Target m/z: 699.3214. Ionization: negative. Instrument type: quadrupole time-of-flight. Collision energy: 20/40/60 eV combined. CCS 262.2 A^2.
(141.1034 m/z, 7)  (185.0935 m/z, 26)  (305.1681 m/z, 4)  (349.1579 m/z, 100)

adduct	[2M-H]-
formula	C18H23FN2O4
fragments	185.0935 C8H13N2O3-; 141.1034 C7H13N2O-
rdbe	8
smiles	CNC(=O)C1CCC(C(=O)O)N(C(=O)CCCc2ccc(F)cc2)C1
name	(2S,5S)-1-[4-(4-fluorophenyl)butanoyl]-5-(methylcarbamoyl)piperidine-2-carboxylic acid
